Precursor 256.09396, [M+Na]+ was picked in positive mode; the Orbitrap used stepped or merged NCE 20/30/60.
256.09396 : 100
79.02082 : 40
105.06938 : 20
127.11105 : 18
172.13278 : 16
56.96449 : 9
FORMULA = C13H15NO3
FRAGMENTS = 105.06938 C8H9+
RDBE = 7
SMILES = C1(C(=O)O)CC(=O)N(Cc2ccc(C)cc2)C1
